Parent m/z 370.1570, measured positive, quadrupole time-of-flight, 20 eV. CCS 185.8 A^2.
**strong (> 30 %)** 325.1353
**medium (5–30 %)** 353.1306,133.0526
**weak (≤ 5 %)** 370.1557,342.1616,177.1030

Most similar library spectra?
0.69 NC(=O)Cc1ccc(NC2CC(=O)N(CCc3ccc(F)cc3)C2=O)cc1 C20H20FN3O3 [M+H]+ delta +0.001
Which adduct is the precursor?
[M+H]+
Neutral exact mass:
369.1489
Candidate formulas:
C20H20FN3O3 (+2.3 ppm), C13H17F2N9O2 (+6.5 ppm), C18H28NO3PS (-8.2 ppm), C25H20FNO (-8.6 ppm), C19H28ClNO2S (-8.7 ppm); 76 CHNOPSFCl formulas within 10 ppm
Formula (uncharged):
C20H20FN3O3
Substructures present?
amide, imide, aniline nitrogen, benzene ring, aryl fluoride
Elucidated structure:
NC(=O)Cc1ccc(NC2CC(=O)N(CCc3ccccc3F)C2=O)cc1
